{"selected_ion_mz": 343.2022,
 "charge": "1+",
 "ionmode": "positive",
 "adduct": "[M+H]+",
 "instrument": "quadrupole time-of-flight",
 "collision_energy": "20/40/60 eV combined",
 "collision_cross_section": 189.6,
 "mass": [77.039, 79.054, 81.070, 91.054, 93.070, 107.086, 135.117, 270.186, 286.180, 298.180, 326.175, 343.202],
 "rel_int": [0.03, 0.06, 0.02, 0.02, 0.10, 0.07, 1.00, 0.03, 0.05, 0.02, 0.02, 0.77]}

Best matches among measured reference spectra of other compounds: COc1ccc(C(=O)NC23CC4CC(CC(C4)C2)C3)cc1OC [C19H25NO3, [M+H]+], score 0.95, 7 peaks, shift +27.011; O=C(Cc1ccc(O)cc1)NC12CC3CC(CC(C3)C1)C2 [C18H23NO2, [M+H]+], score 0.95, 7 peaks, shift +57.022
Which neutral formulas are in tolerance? C17H27FN2O4 (-1.6 ppm), C20H26N2O3 (+1.7 ppm), C17H30ClF3O (+3.5 ppm), C12H31ClN6OS (-5.7 ppm); 38 CHNOPSFCl formulas within 10 ppm
What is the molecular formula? C20H26N2O3
Hallmark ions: 77.039 = phenyl
What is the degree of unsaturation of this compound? 9
Any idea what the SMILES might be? Cc1cc(OCC(N)=O)ccc1NC(=O)C12CC3CC(CC(C3)C1)C2
